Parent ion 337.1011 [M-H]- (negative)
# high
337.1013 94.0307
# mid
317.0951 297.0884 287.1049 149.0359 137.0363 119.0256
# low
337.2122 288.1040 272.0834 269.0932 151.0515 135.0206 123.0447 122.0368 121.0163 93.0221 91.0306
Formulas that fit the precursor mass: C16H16F2N2O4 (+1.7 ppm), C27H14 (-3.5 ppm), C9H21F3N4O2S2 (+7.6 ppm), C11H14F4N6O2 (-9.1 ppm); 80 CHNOPSFCl formulas within 10 ppm
What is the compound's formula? C16H16F2N2O4
Peak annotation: 317.0951 C16H14FN2O4-, 297.0884 C16H13N2O4-, 287.1049 C15H15N2O4-, 149.0359 C7H5N2O2-, 119.0256 C6H3N2O-
Anyone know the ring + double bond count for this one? 9
Elucidated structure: COc1cc(CCNC(=O)c2ccc(=O)[nH]c2)ccc1OC(F)F
Instrument: Bruker timsTOF Pro 2
Which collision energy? stepped 20/40/60 eV
Collision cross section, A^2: 174.9
